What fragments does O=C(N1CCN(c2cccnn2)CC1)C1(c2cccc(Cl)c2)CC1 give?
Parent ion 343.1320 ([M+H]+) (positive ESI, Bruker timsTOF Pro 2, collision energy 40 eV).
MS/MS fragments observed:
STRONG (> 30 %): 151.032, 116.063, 115.055
CCS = 174.6
